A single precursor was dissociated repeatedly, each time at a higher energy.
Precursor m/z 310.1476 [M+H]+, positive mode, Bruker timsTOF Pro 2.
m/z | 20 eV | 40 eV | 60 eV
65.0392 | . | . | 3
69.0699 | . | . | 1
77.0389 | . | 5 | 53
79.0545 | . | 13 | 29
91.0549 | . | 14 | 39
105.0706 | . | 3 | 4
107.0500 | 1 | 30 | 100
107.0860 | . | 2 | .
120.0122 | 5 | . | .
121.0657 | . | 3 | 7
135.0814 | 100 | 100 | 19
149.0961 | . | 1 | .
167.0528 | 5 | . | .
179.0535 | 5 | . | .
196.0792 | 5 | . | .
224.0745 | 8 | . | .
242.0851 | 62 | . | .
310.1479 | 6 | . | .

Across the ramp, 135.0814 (C9H11O+) is the base peak at the low end and 107.0500 (C7H7O+) at the high end.
Fragments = 242.0851 C11H16NO3S+; 135.0814 C9H11O+; 107.0500 C7H7O+; 91.0549 C7H7+; 79.0545 C6H7+; 77.0389 C6H5+
Formula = C16H23NO3S
Smiles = CCOc1cccc(CNC(=O)CS(=O)C2CCCC2)c1
